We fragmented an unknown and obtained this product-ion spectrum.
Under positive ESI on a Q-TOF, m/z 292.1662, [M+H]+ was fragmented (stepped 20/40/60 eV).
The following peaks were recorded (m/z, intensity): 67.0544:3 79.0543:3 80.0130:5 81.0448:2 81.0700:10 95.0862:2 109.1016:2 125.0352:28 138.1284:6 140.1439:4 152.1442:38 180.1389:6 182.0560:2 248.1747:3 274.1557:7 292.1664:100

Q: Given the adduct [M+H]+, what is the neutral mass? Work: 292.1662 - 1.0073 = 291.1589 Da.
Mass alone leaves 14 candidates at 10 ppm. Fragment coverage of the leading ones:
C12H22FN3O4 -1.8 ppm, 69%
C15H21N3O3 +2.2 ppm, 97%
C10H22ClN7O +5.1 ppm, 88%
C9H22N7O2P +5.7 ppm, 69%
C12H25N3O3S -9.4 ppm, 64%
The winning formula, C15H21N3O3, shows a +2.2 ppm deviation and RDBE 7.
Top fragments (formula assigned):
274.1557 C15H20N3O2+, loss of water (H2O)
248.1747 C14H22N3O+, loss of carbon dioxide (CO2)
180.1389 C11H18NO+, loss of C4H4N2O2
152.1442 C10H18N+, loss of C5H4N2O3
140.1439 C9H18N+, loss of C6H4N2O3
138.1284 C9H16N+, loss of C6H6N2O3
125.0352 C5H5N2O2+, loss of C10H17NO
81.0700 C6H9+, loss of C9H13N3O3
80.0130 C4H2NO+, loss of C11H20N2O2
Substructure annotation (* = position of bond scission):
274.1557 *C(=O)c1cnn(CC(=O)N2CC3CCCCCC3C2)c1
248.1747 *c1cnn(CC(=O)N2CC3CCCCCC3C2)c1
180.1389 *CC(=O)N1CC2CCCCCC2C1
140.1439 *N1CC2CCCCCC2C1
Answer: 1-(2-{decahydrocyclohepta[c]pyrrol-2-yl}-2-oxoethyl)-1H-pyrazole-4-carboxylic acid; C15H21N3O3; O=C(O)c1cnn(CC(=O)N2CC3CCCCCC3C2)c1
